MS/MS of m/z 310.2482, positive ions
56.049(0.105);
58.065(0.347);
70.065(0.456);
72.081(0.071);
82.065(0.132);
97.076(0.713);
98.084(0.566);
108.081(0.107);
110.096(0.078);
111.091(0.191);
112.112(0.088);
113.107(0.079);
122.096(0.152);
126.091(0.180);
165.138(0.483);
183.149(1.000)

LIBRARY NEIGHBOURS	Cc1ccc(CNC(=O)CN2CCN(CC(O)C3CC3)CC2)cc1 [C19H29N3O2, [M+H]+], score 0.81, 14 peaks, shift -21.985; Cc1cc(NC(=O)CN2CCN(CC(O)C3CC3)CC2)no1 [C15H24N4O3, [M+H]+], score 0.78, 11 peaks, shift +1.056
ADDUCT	[M+H]+
FORMULA	C17H31N3O2
FRAGMENTS	183.149 C10H19N2O+; 165.138 C10H17N2+; 98.084 C5H10N2+; 97.076 C5H9N2+; 70.065 C4H8N+
SMILES	O=C(CN1CCN(CC(O)C2CC2)CC1)N1CCCCCC1
INSTRUMENT	Orbitrap ID-X
COLLISION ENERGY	60% (normalized)
